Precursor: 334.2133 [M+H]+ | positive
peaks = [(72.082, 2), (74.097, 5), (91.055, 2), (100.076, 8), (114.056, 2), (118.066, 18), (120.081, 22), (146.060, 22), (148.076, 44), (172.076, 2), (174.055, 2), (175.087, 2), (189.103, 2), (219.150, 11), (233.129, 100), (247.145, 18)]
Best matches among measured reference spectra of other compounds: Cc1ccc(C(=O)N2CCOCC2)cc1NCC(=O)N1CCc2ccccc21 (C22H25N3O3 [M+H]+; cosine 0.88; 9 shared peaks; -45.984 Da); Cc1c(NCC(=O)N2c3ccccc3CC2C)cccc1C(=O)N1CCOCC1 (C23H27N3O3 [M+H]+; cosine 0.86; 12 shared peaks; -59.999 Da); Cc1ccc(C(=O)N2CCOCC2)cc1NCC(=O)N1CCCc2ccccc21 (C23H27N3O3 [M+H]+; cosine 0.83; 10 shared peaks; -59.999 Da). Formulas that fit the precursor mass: C18H27N3O3 (+2.3 ppm), C16H29F2N3S (+3.0 ppm), C13H28ClN7O (+4.9 ppm); 18 CHNOPSFCl formulas within 10 ppm. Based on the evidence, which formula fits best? C18H27N3O3. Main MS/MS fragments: 233.129 C13H17N2O2+, 148.076 C9H10NO+, 146.060 C9H8NO+, 120.081 C8H10N+, 118.066 C8H8N+. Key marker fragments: 100.076 = methylene-morpholinium. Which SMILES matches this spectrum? c1c(C(=O)N2CCOCC2)ccc(C)c1NCC(=O)N(CC)CC. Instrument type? Bruker timsTOF Pro 2. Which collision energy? 40 eV. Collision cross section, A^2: 180.5.
